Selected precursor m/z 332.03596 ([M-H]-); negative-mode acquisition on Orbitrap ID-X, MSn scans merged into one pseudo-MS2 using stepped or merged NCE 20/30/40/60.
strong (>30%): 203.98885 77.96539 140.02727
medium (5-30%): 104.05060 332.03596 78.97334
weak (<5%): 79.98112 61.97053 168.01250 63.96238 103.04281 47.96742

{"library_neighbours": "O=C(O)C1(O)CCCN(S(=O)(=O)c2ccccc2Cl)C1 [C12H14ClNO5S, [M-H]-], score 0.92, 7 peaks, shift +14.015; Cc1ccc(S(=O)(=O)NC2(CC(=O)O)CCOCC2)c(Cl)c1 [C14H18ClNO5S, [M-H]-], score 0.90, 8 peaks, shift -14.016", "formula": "C13H16ClNO5S", "fragments": "203.98885 C7H7ClNO2S-, 79.98112 H2NO2S-, 78.97334 HNO2S-, 77.96539 NO2S-, 61.97053 NOS-", "groups": "carboxylic acid; sulfonamide; benzene ring; aryl chloride", "smiles": "Cc1ccc(Cl)c(S(=O)(=O)NC2(CC(=O)O)CCOC2)c1"}
